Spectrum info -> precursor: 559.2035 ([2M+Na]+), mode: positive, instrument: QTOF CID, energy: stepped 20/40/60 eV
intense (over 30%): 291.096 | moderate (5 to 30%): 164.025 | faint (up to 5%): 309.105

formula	C12H16N2O5
precursor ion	C24H32N4NaO10+
